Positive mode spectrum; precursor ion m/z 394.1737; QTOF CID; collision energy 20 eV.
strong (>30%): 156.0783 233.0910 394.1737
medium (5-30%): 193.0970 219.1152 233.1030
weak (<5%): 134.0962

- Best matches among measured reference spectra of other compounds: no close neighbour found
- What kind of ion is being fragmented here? [M+Na]+
- Exact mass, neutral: 371.1845
- Formula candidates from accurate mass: C20H25N3O4 (-0.1 ppm), C16H32F2NO2PS (-3.9 ppm), C17H29N3O4S (-9.2 ppm), C21H23F2N3O (+9.6 ppm); 60 CHNOPSFCl formulas within 10 ppm
- Predicted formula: C20H25N3O4
- Write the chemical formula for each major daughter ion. 233.0910 C12H13N2O3+, 193.0970 C10H13N2O2+, 156.0783 C9H11NNa+
- What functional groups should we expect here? carboxylic acid; amide; benzene ring; pyrazole
- Structure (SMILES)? Cc1c(C(=O)N(Cc2ccccc2)C(C)C(=O)O)cnn1C1CCOCC1
- Record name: 2-{N-benzyl-1-[5-methyl-1-(oxan-4-yl)-1H-pyrazol-4-yl]formamido}propanoic acid
